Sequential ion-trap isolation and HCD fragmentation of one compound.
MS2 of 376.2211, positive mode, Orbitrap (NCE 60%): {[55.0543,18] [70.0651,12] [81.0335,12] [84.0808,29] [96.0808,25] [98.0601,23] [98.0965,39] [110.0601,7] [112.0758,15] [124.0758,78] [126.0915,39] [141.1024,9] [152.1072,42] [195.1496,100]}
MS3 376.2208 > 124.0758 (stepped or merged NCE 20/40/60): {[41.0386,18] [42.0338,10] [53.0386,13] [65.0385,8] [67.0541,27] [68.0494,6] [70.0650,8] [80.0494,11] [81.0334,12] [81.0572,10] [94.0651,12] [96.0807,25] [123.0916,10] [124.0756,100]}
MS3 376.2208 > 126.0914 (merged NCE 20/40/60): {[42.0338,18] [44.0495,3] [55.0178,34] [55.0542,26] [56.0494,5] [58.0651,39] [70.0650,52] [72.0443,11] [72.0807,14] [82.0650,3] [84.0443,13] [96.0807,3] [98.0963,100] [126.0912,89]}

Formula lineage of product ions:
C18H29F3N3O2+ -(C11H19F3N2O)-> C7H10NO+
C18H29F3N3O2+ -(C11H17F3N2O)-> C7H12NO+
Question: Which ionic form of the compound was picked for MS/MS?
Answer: [M+H]+
Question: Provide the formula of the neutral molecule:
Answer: C18H28F3N3O2
Question: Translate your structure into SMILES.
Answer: O=C(NCC1CC1)C1CCCN(CC(=O)N2CCCC(C(F)(F)F)C2)C1
